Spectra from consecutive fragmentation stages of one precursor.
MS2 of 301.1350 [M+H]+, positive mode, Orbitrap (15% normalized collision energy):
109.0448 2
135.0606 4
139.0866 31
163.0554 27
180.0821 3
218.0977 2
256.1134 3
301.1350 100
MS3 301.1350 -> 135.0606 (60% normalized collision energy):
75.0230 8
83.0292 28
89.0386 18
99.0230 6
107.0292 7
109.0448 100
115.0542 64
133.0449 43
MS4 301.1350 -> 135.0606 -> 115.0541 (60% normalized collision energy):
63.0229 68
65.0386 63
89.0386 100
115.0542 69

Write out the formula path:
C17H18FN2O2+ -(C8H10N2O2)-> C9H8F+ -(FH)-> C9H7+
1. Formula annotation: C17H17FN2O2
2. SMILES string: O=C(Nc1noc2c1CCCC2)C1CC1c1ccc(F)cc1
3. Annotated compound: 2-(4-fluorophenyl)-N-(4,5,6,7-tetrahydro-1,2-benzoxazol-3-yl)cyclopropane-1-carboxamide
